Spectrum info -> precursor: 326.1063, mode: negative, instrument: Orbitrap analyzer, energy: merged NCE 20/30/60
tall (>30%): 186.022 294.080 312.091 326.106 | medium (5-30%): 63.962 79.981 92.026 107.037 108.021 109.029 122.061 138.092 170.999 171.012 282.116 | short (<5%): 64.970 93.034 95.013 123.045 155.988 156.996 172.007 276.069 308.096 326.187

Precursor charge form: [M-H]-. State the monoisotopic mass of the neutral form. 327.1140. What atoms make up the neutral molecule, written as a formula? C15H21NO5S. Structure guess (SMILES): COc1cccc(S(=O)(=O)N2CCC(CCC(=O)O)CC2)c1.
